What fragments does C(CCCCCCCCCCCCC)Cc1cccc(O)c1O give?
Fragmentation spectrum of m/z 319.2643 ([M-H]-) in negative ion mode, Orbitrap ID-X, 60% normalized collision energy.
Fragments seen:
121.029 = 2 <C7H5O2-> / 122.037 = 100 <C7H6O2-> / 135.045 = 5 <C8H7O2-> / 319.262 = 13 <C21H35O2->
